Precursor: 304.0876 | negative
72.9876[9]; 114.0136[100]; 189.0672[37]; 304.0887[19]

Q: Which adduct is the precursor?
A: [M-H]-
Q: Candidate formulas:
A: C13H15N5O2S (+0.8 ppm), C8H18F3N5S2 (-2.3 ppm), C12H19NO6S (+5.1 ppm), C12H20ClN3O2S (-5.2 ppm), C15H13F2N3O2 (-8.9 ppm); 47 CHNOPSFCl formulas within 10 ppm
Q: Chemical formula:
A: C13H15N5O2S
Q: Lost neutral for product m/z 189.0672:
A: C3H5N3S
Q: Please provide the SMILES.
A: CNC(=O)c1cccc(CNC(=O)Nc2nnc(C)s2)c1
Q: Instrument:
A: Bruker timsTOF Pro 2
Q: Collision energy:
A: stepped 20/40/60 eV
Q: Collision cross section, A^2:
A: 167.4
